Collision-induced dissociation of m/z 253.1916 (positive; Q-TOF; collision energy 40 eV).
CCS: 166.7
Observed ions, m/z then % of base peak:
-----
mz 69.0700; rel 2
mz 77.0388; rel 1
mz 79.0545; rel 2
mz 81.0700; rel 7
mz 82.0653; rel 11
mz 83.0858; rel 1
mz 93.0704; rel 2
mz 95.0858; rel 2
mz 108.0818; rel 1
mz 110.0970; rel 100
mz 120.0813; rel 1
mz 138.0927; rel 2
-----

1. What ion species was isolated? [M+H]+
2. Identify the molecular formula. C14H24N2O2
3. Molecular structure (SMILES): O=C(NC1CC(CCO)C1)C12CCCC1NCC2
